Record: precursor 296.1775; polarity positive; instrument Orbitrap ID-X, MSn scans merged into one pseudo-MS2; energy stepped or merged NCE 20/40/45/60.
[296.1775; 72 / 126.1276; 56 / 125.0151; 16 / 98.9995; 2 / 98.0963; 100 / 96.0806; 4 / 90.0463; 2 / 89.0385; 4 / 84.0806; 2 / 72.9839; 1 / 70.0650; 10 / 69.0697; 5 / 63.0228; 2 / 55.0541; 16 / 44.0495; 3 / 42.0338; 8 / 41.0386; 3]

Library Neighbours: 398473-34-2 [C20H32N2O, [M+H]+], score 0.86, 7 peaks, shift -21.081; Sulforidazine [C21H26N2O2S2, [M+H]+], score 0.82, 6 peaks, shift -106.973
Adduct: [M+H]+
Formula: C17H26ClNO
Diagnostic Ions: 125.0151 = chlorobenzyl
Class: Benzenoids > Benzene and substituted derivatives > Halobenzenes
Name: Pitolisant
Smiles: Clc1ccc(CCCOCCCN2CCCCC2)cc1
